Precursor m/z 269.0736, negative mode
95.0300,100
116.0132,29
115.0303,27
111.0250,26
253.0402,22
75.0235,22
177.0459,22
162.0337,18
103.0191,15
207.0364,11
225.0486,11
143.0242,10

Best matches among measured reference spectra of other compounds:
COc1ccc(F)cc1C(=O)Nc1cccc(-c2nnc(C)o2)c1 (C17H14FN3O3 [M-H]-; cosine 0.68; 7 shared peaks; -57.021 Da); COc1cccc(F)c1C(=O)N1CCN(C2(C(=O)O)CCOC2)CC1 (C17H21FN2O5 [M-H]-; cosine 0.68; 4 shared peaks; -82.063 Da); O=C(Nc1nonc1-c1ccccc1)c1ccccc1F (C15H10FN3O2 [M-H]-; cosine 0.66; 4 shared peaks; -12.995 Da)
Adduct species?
[M-H]-
Possible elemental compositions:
C15H11FN2O2 (+1.6 ppm), C9H17Cl2FN4 (-2.1 ppm), C7H16ClFN6S (-7.8 ppm); 30 CHNOPSFCl formulas within 10 ppm
What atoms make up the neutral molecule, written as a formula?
C15H11FN2O2
Write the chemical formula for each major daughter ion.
253.0402 C14H6FN2O2-, 207.0364 C13H4FN2-, 116.0132 C7H2NO-, 115.0303 C7H3N2-, 111.0250 C6H4FO-, 103.0191 C7H3O-, 95.0300 C6H4F-, 75.0235 C6H3-
Functional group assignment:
amide, methoxy, nitrile, benzene ring, aryl fluoride
What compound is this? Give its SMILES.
COc1ccc(F)cc1C(=O)Nc1ccc(C#N)cc1
Instrument:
Bruker timsTOF Pro 2
Collision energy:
60 eV
CCS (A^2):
159.4
